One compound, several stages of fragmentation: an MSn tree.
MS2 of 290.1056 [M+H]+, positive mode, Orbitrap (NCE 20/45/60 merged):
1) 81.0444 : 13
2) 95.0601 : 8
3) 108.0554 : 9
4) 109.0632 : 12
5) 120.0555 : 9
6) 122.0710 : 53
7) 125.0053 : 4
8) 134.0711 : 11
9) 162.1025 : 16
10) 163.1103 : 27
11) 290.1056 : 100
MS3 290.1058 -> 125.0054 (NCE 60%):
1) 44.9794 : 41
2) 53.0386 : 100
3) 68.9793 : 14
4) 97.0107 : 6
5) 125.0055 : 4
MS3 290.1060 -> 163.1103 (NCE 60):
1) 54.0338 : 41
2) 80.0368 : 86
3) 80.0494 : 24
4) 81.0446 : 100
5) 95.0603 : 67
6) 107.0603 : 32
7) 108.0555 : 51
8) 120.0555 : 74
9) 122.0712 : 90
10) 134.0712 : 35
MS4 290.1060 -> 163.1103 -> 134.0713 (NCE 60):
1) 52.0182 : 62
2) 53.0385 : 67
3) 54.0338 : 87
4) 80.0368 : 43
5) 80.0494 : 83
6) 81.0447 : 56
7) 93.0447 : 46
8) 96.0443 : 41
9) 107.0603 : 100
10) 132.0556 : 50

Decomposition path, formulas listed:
C15H17ClN3O+ -(C6H4ClO)-> C9H13N3+ -(C2H5)-> C7H8N3+
Proposed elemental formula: C15H16ClN3O
Propose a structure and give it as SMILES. Clc1ccccc1OC1CCN(c2cnccn2)CC1
